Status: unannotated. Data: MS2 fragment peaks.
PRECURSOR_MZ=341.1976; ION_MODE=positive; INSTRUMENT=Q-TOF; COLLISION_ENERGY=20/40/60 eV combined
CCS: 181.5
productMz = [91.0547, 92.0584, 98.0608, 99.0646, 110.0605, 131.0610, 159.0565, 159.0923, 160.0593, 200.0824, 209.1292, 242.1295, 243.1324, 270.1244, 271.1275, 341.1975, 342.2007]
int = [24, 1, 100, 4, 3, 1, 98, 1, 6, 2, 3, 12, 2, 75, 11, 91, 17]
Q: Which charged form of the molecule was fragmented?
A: [M+H]+
Q: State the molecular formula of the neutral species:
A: C19H24N4O2
Q: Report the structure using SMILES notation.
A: Cc1cccc(-c2noc(C3CCN(C(=O)N4CCCC4)CC3)n2)c1
